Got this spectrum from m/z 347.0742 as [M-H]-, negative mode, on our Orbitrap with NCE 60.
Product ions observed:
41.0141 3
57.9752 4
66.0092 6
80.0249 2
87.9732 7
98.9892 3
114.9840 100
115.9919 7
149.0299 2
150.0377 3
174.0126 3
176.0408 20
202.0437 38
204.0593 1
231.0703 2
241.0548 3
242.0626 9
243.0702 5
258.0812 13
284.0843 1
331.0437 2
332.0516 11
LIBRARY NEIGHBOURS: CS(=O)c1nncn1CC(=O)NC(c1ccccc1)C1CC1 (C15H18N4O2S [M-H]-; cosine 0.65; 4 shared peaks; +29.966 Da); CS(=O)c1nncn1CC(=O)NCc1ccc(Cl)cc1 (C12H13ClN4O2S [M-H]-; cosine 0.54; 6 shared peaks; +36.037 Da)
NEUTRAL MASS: 348.0827
CANDIDATE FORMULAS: C15H17N4O2PS (+1.4 ppm), C12H7F3N10 (+2.2 ppm), C14H16N6OS2 (-3.5 ppm), C15H22Cl2N2OS (-4.3 ppm); 57 CHNOPSFCl formulas within 5 ppm
FORMULA: C14H16N6OS2
FRAGMENTS: 332.0516 C13H12N6OS2-, 202.0437 C10H8N3S-, 176.0408 C9H8N2S-, 115.9919 C2H2N3OS-, 114.9840 C2HN3OS-
GROUPS: thiophene, pyrimidine
SMILES: c1(Cn2cnnc2[S+](C)[O-])nc(N)c2c3c(sc2n1)CCCC3
